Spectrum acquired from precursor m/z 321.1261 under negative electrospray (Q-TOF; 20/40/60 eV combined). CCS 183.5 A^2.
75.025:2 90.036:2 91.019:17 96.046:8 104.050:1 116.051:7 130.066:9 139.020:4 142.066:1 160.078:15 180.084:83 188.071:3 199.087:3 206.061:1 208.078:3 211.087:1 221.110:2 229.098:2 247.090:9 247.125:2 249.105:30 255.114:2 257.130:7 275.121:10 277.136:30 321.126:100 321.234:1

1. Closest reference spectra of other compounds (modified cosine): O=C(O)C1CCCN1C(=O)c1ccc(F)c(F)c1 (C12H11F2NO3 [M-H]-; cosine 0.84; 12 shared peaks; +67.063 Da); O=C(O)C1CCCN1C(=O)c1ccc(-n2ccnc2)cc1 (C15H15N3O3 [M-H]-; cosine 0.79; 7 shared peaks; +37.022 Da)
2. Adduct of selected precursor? [M-H]-
3. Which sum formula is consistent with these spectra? C16H19FN2O4
4. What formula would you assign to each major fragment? 277.136 C15H18FN2O2-, 275.121 C15H16FN2O2-, 249.105 C13H14FN2O2-, 247.090 C13H12FN2O2-, 199.087 C12H11N2O-, 180.084 C10H11FNO-, 130.066 C9H8N-, 116.051 C8H6N-
5. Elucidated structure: O=C(O)C1CCCN1C(=O)c1ccc(N2CCOCC2)c(F)c1
